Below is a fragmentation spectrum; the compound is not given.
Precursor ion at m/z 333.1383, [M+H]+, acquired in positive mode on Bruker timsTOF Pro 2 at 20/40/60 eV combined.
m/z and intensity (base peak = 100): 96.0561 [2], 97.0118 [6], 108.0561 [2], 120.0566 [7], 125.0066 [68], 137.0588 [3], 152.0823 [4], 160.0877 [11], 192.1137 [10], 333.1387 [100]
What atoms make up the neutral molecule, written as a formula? C16H20N4O2S
SMILES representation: COC1CC(CNC(=O)c2cscc2C)N(c2ccncn2)C1
